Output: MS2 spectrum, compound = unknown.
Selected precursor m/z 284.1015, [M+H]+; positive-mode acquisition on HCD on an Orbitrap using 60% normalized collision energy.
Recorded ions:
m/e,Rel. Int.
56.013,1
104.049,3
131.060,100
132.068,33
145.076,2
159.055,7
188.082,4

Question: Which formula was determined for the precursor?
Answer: C13H13F3N3O+
Question: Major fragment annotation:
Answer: 188.082 C10H10N3O+; 159.055 C9H7N2O+; 132.068 C8H8N2+; 131.060 C8H7N2+
Question: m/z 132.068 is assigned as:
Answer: C8H8N2+
Question: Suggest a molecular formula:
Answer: C13H12F3N3O
Question: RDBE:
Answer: 8
Question: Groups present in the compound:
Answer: amide; pyridine; trifluoromethyl
Question: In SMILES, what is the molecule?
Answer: O=C(Cc1c[nH]c2ncccc12)N1CC(C(F)(F)F)C1
